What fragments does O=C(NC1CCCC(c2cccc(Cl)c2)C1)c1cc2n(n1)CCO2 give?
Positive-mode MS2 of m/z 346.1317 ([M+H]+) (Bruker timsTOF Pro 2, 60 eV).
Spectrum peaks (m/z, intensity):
(137.035 100%) C6H5N2O2+, (125.016 39%) C7H6Cl+
(116.063 6%) C9H8+, (89.039 5%) C7H5+
(68.014 4%) C3H2NO+, (115.056 4%) C9H7+
(99.001 3%)
